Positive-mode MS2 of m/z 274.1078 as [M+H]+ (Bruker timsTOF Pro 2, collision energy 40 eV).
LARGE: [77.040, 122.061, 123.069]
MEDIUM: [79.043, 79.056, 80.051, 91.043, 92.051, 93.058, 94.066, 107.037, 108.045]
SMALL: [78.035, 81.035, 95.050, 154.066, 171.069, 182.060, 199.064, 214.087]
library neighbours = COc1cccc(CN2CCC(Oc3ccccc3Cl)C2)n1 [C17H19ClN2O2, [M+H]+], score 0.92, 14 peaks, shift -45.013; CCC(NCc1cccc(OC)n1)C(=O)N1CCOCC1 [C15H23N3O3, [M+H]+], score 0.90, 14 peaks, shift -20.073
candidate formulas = C8H15N7O2S (-1.0 ppm), C15H15NO4 (+1.5 ppm), C16H11N5 (-3.4 ppm); 23 CHNOPSFCl formulas within 10 ppm
formula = C15H15NO4
precursor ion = C15H16NO4+
fragments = 123.069 C7H9NO+; 122.061 C7H8NO+; 77.040 C6H5+
diagnostic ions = 77.040 = phenyl
smiles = COC(=O)c1ccc(OCc2cccc(OC)n2)cc1
